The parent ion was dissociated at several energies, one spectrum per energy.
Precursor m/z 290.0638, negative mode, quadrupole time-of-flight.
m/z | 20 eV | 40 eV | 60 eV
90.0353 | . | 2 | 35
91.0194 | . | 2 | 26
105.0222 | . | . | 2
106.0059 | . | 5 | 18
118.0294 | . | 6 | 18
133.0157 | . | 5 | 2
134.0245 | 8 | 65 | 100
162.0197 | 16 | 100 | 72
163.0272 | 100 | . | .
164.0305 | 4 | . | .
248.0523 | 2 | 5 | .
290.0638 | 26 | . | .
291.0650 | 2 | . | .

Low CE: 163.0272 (C8H5NO3-) most intense. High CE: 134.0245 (C7H4NO2-) most intense.
1. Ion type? [M-H]-
2. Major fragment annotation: 163.0272 C8H5NO3-; 162.0197 C8H4NO3-; 134.0245 C7H4NO2-; 118.0294 C7H4NO-; 106.0059 C6H2O2-; 91.0194 C6H3O-; 90.0353 C6H4N-
3. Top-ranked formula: C15H11F2NO3
4. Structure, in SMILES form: Fc1ccc(COc2cccc3c2NC(=O)CO3)cc1F
